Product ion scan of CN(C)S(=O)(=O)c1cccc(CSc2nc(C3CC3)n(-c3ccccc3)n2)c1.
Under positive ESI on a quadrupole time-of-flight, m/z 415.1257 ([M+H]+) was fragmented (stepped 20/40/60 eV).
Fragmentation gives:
over 30%	91.0544 [C7H7+] / 415.1266 [C20H23N4O2S2+]
5 to 30%	155.0169 [C7H7O2S+] / 198.0591 [C9H12NO2S+] / 216.0599 [C11H10N3S+] / 217.0667 / 306.1065 [C18H16N3S+]
up to 5%	218.0655
